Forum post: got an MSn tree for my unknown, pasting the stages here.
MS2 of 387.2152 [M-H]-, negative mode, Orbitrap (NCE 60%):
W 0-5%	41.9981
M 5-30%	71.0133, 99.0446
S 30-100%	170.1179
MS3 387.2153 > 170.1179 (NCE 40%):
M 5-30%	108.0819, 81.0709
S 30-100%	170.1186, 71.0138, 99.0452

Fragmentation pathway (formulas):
C19H27N6O3- -(C10H11N5O)-> C9H16NO2-
FORMULA: C19H28N6O3
SMILES: c1cn(C)c(C(NC(=O)NC(C)C2CC(C(=O)O)C2(C)C)c2nccn2C)n1
